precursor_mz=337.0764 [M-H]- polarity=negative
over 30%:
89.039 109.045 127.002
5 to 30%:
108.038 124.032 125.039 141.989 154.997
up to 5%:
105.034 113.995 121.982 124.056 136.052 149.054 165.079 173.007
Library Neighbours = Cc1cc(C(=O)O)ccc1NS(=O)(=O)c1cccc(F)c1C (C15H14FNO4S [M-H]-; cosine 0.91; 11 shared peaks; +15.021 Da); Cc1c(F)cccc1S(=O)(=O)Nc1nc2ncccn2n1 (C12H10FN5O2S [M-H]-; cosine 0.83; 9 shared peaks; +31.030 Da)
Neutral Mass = 338.0849
Formula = C14H15FN4O3S
Smiles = Cc1c(F)cccc1S(=O)(=O)Nc1cc2n(n1)CCN(C)C2=O
Instrument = Bruker timsTOF Pro 2
Collision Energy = 60 eV
Ccs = 242.9
